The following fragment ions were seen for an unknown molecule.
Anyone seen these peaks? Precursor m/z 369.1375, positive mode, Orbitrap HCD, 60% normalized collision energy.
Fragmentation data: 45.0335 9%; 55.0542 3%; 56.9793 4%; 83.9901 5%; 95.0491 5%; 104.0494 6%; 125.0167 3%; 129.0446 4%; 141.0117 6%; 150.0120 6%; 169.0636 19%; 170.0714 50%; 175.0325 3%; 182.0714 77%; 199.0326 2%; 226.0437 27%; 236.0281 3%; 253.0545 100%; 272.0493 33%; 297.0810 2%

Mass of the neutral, [M+H]+ basis: 369.1375 - 1.0073 = 368.1302 Da
50 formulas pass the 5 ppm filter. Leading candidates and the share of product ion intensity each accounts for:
C11H16N10O5 -0.8 ppm, 94%
C19H20N4O2S -1.3 ppm, 100%
C12H25F4N2O2PS -2.2 ppm, 91%
C12H17FN10OS +2.9 ppm, 91%
No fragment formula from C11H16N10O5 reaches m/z 150.0120, yet C19H20N4O2S explains it as C6H4N3S+.
Note: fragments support C19H20N4O2S best. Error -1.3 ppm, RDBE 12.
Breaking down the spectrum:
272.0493 C13H10N3O2S+, loss of C6H11N
253.0545 C13H9N4S+, loss of C6H12O2
226.0437 C12H8N3S+, loss of C7H13NO2
150.0120 C6H4N3S+, loss of C13H17NO2
141.0117 C5H5N2OS+, loss of C14H16N2O
95.0491 C6H7O+, loss of C13H14N4OS
45.0335 C2H5O+, loss of C17H16N4OS
Assign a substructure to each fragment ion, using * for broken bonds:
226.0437 *c1csc(-c2cnn(-c3ccccc3)c2)n1
150.0120 *c1csc(-c2cnn(*)c2)n1
Everything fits CC1(C)COCCN1C(=O)c1csc(-c2cnn(-c3ccccc3)c2)n1, a C19H20N4O2S molecule.
